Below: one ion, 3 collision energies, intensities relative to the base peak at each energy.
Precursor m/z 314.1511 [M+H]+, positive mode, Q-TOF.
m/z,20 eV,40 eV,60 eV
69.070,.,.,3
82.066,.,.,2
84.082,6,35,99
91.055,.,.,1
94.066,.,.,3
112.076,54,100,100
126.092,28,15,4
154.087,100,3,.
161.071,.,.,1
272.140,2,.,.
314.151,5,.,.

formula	C17H19N3O3
smiles	CC(=O)N1CCCC(c2nc(-c3ccc4c(c3)CCO4)no2)C1
